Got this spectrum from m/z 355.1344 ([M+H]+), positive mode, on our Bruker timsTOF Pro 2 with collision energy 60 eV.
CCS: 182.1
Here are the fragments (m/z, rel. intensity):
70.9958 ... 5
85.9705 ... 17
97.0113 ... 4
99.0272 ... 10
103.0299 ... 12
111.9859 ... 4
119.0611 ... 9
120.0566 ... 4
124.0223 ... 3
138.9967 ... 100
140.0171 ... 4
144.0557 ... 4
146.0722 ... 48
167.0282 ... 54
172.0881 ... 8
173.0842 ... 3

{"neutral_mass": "354.1263", "formula": "C17H18N6OS", "rdbe": "12", "smiles": "c1cc(C#N)cnc1N1CCN(C(=O)Nc2nc(C3CC3)cs2)CC1"}
